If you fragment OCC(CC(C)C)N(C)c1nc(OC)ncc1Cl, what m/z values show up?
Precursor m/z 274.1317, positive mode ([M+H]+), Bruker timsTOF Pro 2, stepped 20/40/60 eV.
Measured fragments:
{274.132, 76} "C12H21ClN3O2+"; {174.043, 100} "C6H9ClN3O+"; {143.001, 17} "C5H4ClN2O+"; {142.017, 14} "C5H5ClN3+"; {117.022, 20} "C4H6ClN2+"; {101.998, 7} "C3H3ClN2+"; {90.011, 9}; {73.980, 3}
CCS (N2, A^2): 160.1
